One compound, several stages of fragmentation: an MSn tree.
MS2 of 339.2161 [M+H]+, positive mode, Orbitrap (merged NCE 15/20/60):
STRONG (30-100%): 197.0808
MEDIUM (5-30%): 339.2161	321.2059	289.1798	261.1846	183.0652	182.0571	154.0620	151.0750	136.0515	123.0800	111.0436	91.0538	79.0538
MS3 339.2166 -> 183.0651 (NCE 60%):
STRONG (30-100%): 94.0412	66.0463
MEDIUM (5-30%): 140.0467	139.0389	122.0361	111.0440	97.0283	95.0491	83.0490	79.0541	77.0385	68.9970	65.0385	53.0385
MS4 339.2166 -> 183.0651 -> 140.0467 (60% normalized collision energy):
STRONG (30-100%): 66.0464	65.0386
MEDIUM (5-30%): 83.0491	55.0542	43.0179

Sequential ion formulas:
C19H31O5+ -(C10H20O)-> C9H11O4+ -(C2H3O)-> C7H8O3+
Question: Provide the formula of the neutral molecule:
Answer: C19H30O5
Question: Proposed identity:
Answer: idebenone
Question: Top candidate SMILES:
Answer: C(CCCCCO)CCCCC1=C(C)C(=O)C(OC)=C(OC)C1=O
